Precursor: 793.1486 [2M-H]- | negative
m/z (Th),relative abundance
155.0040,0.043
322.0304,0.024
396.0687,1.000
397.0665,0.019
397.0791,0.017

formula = C16H19N3O5S2
instrument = Bruker timsTOF Pro 2
collision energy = 20/40/60 eV combined
ccs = 261.9
